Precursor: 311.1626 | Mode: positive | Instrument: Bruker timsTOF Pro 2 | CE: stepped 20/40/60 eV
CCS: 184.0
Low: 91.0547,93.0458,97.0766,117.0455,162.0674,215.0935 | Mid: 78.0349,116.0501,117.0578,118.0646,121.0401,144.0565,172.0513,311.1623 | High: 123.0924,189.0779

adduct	[M+H]+
formula	C16H18N6O
smiles	c1(-n2cccn2)ccc(C(=O)NC(C)c2c(C)n[nH]c2C)cn1
